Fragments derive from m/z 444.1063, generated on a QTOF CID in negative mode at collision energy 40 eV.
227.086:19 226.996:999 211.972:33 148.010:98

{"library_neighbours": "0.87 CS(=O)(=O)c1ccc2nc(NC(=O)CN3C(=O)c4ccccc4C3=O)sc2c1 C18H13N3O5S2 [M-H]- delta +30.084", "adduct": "[M-H]-", "formula": "C21H23N3O4S2", "precursor_ion": "C21H22N3O4S2-", "fragments": "226.996 C8H7N2O2S2-; 211.972 C7H4N2O2S2-; 148.010 C7H4N2S-", "groups": "amide, sulfone, benzene ring, thiazole", "smiles": "n1c(NC(=O)C(NC(=O)c2cccc(C)c2)C(C)C)sc2cc(S(C)(=O)=O)ccc12"}
